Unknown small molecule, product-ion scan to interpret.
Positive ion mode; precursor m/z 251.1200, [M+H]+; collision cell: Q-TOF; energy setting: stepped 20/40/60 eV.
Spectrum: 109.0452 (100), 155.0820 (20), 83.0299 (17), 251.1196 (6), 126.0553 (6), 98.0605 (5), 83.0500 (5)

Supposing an [M+H]+ ion, M works out to 251.1200 - 1.0073 = 250.1127 Da.
Candidate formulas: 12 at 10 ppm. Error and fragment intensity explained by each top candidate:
C10H16F2N2O3 -0.7 ppm, 20%
C13H15FN2O2 +3.9 ppm, 86%
C16H14N2O +8.4 ppm, 3%
C10H19FN2O2S -9.6 ppm, 20%
Scoring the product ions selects C13H15FN2O2 (mass error +3.9 ppm, RDBE 7).
Proposed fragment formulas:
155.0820 C7H11N2O2+, loss of C6H5F
126.0553 C6H8NO2+, loss of C7H8FN
109.0452 C7H6F+, loss of C6H10N2O2; fluorobenzyl
98.0605 C5H8NO+, loss of C8H8FNO
83.0500 C5H7O+, loss of C8H9FN2O
Substructures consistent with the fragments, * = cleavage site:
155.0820 *CN1C(=O)NC(C)C(C)C1=O
126.0553 *C(=O)NC(C)C(C)C(*)=O
109.0452 *Cc1ccccc1F
83.0500 *C(=O)C(C)C(*)C
Assigned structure CC1NC(=O)N(Cc2ccccc2F)C(=O)C1C; molecular formula C13H15FN2O2.
